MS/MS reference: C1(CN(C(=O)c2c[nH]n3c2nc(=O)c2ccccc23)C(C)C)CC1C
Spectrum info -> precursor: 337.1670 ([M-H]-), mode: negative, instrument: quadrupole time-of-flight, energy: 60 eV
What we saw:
# abundant [30-100%]
183.0436, 184.0515, 210.0304
# less abundant [5-30%]
65.0155, 90.0099, 155.0483
# low abundance [0-5%]
117.0436, 140.0365
CCS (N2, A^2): 183.8
